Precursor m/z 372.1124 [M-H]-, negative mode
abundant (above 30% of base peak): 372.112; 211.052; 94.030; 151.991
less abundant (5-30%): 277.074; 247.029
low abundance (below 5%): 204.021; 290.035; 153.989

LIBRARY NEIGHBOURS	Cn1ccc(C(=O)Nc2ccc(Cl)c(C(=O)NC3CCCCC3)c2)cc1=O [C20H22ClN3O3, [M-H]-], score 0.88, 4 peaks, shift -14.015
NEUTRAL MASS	373.1193
CANDIDATE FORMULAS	C19H20ClN3O3 (+1.0 ppm), C9H21ClFN9O2S (-3.9 ppm), C14H20FN5O4S (-6.2 ppm), C15H24N3O4PS (-7.6 ppm); 104 CHNOPSFCl formulas within 10 ppm
FORMULA	C19H20ClN3O3
PRECURSOR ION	C19H19ClN3O3-
FRAGMENTS	211.052 C12H7N2O2-; 151.991 C7H3ClNO-; 94.030 C5H4NO-
SMILES	O=C(Nc1ccc(Cl)c(C(=O)NC2CCCCC2)c1)c1cc[nH]c(=O)c1
NAME	N-[4-chloro-3-(cyclohexylcarbamoyl)phenyl]-2-oxo-1,2-dihydropyridine-4-carboxamide
INSTRUMENT	Bruker timsTOF Pro 2
COLLISION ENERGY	40 eV
CCS	198.0
